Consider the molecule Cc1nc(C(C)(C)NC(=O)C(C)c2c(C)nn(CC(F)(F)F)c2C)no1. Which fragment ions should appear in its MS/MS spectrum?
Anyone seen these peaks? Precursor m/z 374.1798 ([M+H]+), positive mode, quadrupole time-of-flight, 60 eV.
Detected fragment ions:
# STRONG (>30%)
205.096 [C9H12F3N2+]
# MEDIUM (5-30%)
122.085	124.038	135.092	150.054	165.082 [C9H10FN2+]	185.089
# WEAK (<5%)
121.077
Ion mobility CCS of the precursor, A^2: 187.1
